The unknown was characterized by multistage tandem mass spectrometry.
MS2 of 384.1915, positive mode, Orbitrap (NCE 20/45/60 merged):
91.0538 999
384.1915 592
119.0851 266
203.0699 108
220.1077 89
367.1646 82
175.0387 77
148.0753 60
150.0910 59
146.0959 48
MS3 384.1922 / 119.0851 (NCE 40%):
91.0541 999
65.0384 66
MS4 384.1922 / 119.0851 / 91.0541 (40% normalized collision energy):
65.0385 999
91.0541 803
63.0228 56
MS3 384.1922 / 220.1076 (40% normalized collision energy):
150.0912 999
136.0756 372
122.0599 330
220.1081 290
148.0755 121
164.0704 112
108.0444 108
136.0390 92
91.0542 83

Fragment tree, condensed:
C21H26N3O4+, minus C12H15N3O4 gives C9H11+, minus C2H4 gives C7H7+
What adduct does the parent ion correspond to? [M+NH4]+. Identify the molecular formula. C21H22N2O4. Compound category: Benzenoids > Benzene and substituted derivatives > Anilides. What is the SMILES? CCOc1ccc2oc(C)c(C(=O)Nc3ccc(N(C)C(C)=O)cc3)c2c1. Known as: 5-ETHOXY-2-METHYL-N-[4-(N-METHYLACETAMIDO)PHENYL]-1-BENZOFURAN-3-CARBOXAMIDE.
